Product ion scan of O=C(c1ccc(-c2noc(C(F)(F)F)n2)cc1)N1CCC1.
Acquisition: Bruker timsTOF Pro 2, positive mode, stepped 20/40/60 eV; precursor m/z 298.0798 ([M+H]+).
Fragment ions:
90.035 <6>, 116.038 <12>, 144.033 <14>, 163.032 <4>, 193.022 <3>, 213.028 <3> = C9H4F3N2O+, 241.023 <80> = C10H4F3N2O2+, 298.081 <100> = C13H11F3N3O2+
